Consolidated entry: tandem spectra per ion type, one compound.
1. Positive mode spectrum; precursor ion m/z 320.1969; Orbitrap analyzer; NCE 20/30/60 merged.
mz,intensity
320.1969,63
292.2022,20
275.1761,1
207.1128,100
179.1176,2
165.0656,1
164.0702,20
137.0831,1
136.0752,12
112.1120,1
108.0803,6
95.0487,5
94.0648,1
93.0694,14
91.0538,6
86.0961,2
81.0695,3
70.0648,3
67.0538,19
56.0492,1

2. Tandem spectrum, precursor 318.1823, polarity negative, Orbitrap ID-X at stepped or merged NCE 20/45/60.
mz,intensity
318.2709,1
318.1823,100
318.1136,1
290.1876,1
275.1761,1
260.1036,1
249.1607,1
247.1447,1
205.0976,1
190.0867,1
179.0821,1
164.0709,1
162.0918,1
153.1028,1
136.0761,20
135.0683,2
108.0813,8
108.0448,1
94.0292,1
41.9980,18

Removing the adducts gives 319.1896 from 320.1969 as [M+H]+; 319.1896 from 318.1823 as [M-H]-.
Write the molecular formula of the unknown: C17H25N3O3. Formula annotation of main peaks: from the [M-H]- precursor, 136.0761 C8H10NO-, 108.0813 C7H10N-, 41.9980 CNO-. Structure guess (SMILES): c1(C(=O)N2CCNC(=O)C2CC(C)C)cc(C(C)C)[nH]c(=O)c1. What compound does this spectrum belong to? 4-[2-hydroxy-6-(propan-2-yl)pyridine-4-carbonyl]-3-(2-methylpropyl)piperazin-2-one.
